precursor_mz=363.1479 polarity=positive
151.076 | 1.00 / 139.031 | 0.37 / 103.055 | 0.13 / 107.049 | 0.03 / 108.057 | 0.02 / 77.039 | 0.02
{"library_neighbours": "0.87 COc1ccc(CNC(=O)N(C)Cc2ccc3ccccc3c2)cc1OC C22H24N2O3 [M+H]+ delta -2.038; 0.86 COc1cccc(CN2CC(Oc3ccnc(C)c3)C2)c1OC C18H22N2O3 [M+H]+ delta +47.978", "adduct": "[M+H]+", "formula": "C19H23ClN2O3", "precursor_ion": "C19H24ClN2O3+", "fragments": "151.076 C9H11O2+, 139.031 C8H8Cl+, 107.049 C7H7O+, 103.055 C8H7+", "smiles": "COc1ccc(CNC(=O)CNC(C)c2ccccc2Cl)cc1OC", "name": "2-{[1-(2-chlorophenyl)ethyl]amino}-N-[(3,4-dimethoxyphenyl)methyl]acetamide", "instrument": "Bruker timsTOF Pro 2", "collision_energy": "40 eV", "ccs": "187.5"}
